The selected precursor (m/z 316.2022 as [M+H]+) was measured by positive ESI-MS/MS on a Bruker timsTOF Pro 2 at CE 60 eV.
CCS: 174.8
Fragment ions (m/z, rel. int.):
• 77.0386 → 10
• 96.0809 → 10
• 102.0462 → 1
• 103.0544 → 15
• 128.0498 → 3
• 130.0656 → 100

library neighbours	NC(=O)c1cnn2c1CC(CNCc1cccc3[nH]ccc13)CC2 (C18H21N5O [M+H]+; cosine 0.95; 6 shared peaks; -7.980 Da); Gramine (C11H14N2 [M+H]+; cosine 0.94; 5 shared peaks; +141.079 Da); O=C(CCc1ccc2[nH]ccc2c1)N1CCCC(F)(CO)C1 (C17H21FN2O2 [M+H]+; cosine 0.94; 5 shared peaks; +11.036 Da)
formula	C18H25N3O2
precursor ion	C18H26N3O2+
groups	amide; alcohol; tertiary amine; benzene ring; indole; piperidine
smiles	C1(O)(CC(=O)N(C)C)CCCN(Cc2cccc3[nH]ccc23)C1
